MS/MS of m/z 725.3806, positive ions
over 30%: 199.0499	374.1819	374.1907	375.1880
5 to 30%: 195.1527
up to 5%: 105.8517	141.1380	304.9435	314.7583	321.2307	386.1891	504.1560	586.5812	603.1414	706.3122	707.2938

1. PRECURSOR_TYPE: [2M+Na]+
2. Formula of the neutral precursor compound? C21H25N3O2
3. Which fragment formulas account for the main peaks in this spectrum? 199.0499 C11H7N2O2+
4. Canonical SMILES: c1cccc(CC2CCCN(C(=O)NCc3cccc(C(N)=O)c3)C2)c1
5. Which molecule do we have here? 3-benzyl-N-[(3-carbamoylphenyl)methyl]piperidine-1-carboxamide
6. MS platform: Bruker timsTOF Pro 2
7. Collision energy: 60 eV
8. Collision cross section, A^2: 264.7
